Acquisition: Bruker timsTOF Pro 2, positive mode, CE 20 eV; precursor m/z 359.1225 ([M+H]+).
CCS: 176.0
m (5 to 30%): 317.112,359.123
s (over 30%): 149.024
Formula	C16H17F3N2O4
Smiles	CC(=O)N1CC(NC(=O)c2ccc3c(c2)OCO3)CCC1C(F)(F)F
